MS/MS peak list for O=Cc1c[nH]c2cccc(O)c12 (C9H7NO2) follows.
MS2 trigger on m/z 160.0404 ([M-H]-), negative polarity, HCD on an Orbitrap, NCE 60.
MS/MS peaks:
[41.998, 3];[49.008, 3];[102.035, 42] (C7H4N-);[103.042, 4] (C7H5N-);[104.050, 25] (C7H6N-);[114.035, 5] (C8H4N-);[121.029, 4];[130.030, 3] (C8H4NO-);[131.037, 100] (C8H5NO-);[132.045, 64] (C8H6NO-);[148.040, 73];[158.025, 7]
